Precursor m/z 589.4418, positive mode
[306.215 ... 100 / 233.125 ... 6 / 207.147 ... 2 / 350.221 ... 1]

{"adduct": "[2M+Na]+", "neutral_mass": "283.2260", "formula": "C15H29N3O2", "smiles": "C1CCN(C(=O)CC)CC1C(C)NC(=O)NC(C)(C)C", "instrument": "Bruker timsTOF Pro 2", "collision_energy": "stepped 20/40/60 eV", "ccs": "240.3"}
